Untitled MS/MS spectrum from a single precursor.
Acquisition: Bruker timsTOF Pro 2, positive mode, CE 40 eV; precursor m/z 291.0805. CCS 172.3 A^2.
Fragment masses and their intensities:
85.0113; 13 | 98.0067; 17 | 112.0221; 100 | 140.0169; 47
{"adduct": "[M+H]+", "neutral_mass": "290.0725", "precursor_ion": "C14H15N2O3S+", "fragments": "140.0169 C6H6NOS+; 112.0221 C5H6NS+; 98.0067 C4H4NS+", "formula": "C14H14N2O3S", "rdbe": "9", "groups": "carboxylic acid, amide, benzene ring, thiazole", "smiles": "C(CC(=O)Nc1ccc(C(=O)O)c(C)c1)c1cscn1"}
